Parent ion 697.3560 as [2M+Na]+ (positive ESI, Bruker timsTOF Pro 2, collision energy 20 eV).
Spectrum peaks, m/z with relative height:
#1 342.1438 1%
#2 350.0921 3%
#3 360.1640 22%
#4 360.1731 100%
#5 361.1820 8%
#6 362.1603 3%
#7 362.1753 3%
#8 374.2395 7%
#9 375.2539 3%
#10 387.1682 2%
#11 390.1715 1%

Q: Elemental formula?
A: C17H27N3O2S
Q: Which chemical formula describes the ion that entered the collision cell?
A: C34H54N6NaO4S2+
